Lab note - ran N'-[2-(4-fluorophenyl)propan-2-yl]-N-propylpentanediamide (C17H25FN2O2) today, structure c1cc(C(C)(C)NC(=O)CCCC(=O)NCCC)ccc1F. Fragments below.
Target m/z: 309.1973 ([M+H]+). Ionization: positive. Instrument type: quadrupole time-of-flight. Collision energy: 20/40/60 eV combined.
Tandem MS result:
86.060:0.12; 109.045:0.57; 114.055:0.06; 128.107:0.50; 137.077:0.56; 156.102:1.00; 173.129:0.17
Collision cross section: 179.2
